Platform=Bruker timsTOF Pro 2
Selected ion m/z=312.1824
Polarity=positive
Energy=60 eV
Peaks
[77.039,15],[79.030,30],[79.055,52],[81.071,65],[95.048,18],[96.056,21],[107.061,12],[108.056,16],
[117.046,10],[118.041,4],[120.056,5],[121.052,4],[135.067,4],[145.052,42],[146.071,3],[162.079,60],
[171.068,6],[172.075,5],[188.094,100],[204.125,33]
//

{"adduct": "[M+H]+", "neutral_mass": "311.1746", "fragments": "188.094 C9H10N5+; 162.079 C7H8N5+; 81.071 C6H9+", "formula": "C17H21N5O", "rdbe": "10", "smiles": "C1=CCCC(C(=O)Nc2cc(C(C)C)nn2-c2ncccn2)C1"}
